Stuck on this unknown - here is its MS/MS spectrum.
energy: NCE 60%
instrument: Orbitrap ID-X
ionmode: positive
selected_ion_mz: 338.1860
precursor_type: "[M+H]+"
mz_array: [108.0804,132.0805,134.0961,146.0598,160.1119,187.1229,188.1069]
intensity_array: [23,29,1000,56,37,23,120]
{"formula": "C20H23N3O2", "smiles": "Cc1ccc(N2CCC(NC(=O)Nc3ccccc3C)C2=O)cc1C", "name": "3-[1-(3,4-DIMETHYLPHENYL)-2-OXOPYRROLIDIN-3-YL]-1-(2-METHYLPHENYL)UREA"}
